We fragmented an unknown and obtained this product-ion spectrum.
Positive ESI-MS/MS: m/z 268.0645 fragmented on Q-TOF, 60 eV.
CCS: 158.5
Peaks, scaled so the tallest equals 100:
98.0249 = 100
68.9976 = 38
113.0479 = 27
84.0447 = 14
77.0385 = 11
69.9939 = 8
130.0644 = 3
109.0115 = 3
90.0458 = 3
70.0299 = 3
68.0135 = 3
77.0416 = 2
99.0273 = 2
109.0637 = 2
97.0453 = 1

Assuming [M+H]+, subtracting the adduct gives 268.0645 - 1.0073 = 267.0572 Da for the neutral.
25 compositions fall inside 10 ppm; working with C12H13NO4S (+2.6 ppm; RDBE 7).
With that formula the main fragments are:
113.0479 C5H7NO2+, loss of C7H7O2S
98.0249 C4H4NO2+, loss of C8H10O2S
84.0447 C4H6NO+, loss of C8H8O3S
77.0385 C6H5+, loss of C6H9NO4S; phenyl
68.9976 C3HO2+, loss of C9H13NO2S
The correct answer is 3-methoxy-5-[(2-methylbenzenesulfonyl)methyl]-1,2-oxazole, C12H13NO4S, SMILES COc1cc(CS(=O)(=O)c2ccccc2C)on1.
